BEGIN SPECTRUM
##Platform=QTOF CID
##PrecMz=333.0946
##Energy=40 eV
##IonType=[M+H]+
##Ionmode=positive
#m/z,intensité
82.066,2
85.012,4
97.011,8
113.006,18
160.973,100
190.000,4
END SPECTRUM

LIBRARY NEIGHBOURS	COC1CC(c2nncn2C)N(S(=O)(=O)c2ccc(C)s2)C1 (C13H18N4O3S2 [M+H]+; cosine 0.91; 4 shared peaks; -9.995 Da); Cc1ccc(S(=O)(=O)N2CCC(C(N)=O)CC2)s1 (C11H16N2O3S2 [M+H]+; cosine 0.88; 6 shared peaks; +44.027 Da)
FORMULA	C13H20N2O4S2
FRAGMENTS	190.000 C6H8NO2S2+; 160.973 C5H5O2S2+; 97.011 C5H5S+; 85.012 C4H5S+
RDBE	5
SMILES	N1(S(=O)(=O)c2sccc2C)CCC(N(C)CC(=O)O)CC1
